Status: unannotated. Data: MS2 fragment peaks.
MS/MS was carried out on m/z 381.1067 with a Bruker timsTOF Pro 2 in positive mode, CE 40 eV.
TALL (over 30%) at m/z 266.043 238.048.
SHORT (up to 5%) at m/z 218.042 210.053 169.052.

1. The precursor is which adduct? [M+H]+
2. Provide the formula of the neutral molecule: C18H15F3N2O4
3. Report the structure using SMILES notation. O=C(O)C1CCCN1C(=O)c1ccc(Oc2ccc(C(F)(F)F)cn2)cc1
4. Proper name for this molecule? (2R)-1-(4-{[5-(trifluoromethyl)pyridin-2-yl]oxy}benzoyl)pyrrolidine-2-carboxylic acid
